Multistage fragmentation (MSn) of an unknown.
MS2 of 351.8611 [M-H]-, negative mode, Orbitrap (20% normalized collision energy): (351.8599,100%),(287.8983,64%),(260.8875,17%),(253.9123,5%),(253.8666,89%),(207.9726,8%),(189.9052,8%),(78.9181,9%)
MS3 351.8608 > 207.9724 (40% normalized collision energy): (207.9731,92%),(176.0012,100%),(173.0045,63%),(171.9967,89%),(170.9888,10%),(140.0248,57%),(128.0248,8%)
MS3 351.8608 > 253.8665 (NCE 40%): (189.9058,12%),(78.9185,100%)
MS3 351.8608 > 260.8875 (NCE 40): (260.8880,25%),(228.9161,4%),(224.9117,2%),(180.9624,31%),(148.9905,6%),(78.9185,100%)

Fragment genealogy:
C8H4BrClN3O2S2- -(C3H2N2S)-> C5H2BrClNO2S-
Neutral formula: C8H5BrClN3O2S2. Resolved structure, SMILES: O=S(=O)(Nc1nccs1)c1cnc(Cl)c(Br)c1.
